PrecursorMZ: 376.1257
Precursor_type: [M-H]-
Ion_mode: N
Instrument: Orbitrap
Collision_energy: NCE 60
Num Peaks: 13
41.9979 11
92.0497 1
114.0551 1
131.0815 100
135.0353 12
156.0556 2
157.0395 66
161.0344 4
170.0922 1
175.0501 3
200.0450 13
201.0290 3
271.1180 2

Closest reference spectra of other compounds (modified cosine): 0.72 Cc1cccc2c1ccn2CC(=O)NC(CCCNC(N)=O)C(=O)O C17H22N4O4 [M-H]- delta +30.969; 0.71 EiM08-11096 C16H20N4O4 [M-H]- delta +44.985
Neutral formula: C16H19N5O6
Precursor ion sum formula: C16H18N5O6-
Formula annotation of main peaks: 41.9979 CNO-
The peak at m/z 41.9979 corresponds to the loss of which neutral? C15H18N4O5
What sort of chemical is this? Organic acids and derivatives > Carboxylic acids and derivatives
Q: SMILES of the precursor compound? NC(=O)NCCCC(NC(=O)Cn1c(=O)[nH]c2ccccc2c1=O)C(=O)O
